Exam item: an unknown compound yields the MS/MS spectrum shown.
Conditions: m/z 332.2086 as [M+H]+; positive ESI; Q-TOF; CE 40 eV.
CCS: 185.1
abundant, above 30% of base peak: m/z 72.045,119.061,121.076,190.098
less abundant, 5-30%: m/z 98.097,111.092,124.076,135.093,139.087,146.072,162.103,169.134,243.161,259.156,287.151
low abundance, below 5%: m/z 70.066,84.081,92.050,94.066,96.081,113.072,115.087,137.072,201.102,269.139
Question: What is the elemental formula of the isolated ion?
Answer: C17H26N5O2+
Question: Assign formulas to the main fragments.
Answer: 190.098 C10H12N3O+, 169.134 C9H17N2O+, 121.076 C7H9N2+, 119.061 C7H7N2+, 72.045 C3H6NO+
Question: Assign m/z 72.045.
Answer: C3H6NO+
Question: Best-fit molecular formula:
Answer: C17H25N5O2
Question: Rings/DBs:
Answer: 8
Question: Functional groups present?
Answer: amide, urea, piperazine, pyrimidine
Question: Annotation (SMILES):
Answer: CN(C)C(=O)N1CCN(C(=O)c2ccnc(C3CC3)n2)C(C)(C)C1
